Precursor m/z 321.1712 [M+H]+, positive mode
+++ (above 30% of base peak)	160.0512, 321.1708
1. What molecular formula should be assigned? C19H20N4O
2. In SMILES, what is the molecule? Cc1ccn2ncc(C(=O)N3CCC(c4ccccc4C)C3)c2n1
3. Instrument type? Bruker timsTOF Pro 2
4. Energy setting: 20 eV
5. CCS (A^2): 178.9
